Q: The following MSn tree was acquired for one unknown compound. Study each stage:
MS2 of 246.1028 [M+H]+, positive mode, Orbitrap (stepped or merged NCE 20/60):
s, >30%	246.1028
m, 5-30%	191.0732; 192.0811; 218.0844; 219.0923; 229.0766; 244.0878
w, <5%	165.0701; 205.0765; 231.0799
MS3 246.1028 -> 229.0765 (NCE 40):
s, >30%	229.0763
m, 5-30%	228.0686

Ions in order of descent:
C16H12N3+ -(H3N)-> C16H9N2+
Question: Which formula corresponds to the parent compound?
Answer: C16H11N3
Question: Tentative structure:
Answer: c1ncccc1C=C(C#N)c1c[nH]c2ccccc12
Question: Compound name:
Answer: Paprotrain
